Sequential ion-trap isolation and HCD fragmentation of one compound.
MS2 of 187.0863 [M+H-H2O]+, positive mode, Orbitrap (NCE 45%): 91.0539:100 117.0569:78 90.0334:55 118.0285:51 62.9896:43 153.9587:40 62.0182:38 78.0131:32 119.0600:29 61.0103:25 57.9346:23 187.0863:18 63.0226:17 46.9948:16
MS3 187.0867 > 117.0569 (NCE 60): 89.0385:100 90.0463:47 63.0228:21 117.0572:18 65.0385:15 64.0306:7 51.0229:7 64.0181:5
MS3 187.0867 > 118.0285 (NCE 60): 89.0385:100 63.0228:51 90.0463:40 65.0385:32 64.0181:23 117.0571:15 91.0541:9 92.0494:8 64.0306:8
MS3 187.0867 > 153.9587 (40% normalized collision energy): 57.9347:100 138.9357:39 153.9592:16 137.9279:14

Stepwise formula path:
C11H11N2O+ -(C3H4NO)-> C8H7N+
C11H11N2O+ -(C4H7N)-> C7H4NO+
Formula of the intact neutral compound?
C11H12N2O2
Translate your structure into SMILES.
CC1=NN(c2ccc(C(=O)O)cc2)CC1
